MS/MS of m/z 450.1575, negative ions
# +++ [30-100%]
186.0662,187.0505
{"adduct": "[M-H]-", "neutral_mass": "451.1644", "formula": "C26H21N5O3", "smiles": "O=C(CCc1ccccc1)Nc1cc(-c2ccco2)nn1-c1nc(=O)cc(-c2ccccc2)[nH]1", "instrument": "Orbitrap ID-X", "collision_energy": "60% (normalized)"}
